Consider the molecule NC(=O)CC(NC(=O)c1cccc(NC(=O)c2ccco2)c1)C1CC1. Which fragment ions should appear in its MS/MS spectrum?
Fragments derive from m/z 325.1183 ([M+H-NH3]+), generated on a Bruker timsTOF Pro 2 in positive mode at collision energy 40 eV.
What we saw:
{"msms": [[65.0392,5,"C5H5+"],[67.0546,18,"C5H7+"],[95.0131,14,"C5H3O2+"],[95.0505,11,"C6H7O+"],[115.0552,7],[130.0655,25],[131.0504,5],[158.0610,27,"C10H8NO+"],[168.0454,6,"C11H6NO+"],[186.0559,38,"C11H8NO2+"],[214.0498,100,"C12H8NO3+"]]}
CCS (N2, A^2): 179.1
